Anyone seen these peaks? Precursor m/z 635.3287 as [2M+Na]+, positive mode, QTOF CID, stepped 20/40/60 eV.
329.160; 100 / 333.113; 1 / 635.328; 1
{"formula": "C15H22N4O3"}
